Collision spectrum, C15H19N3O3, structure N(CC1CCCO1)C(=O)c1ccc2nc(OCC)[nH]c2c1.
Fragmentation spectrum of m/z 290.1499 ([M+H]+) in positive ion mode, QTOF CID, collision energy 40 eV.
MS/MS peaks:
189.0665/14 C10H9N2O2+
161.0352/100 C8H5N2O2+
133.0402/34 C7H5N2O+
105.0450/6 C6H5N2+
CCS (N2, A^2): 170.6
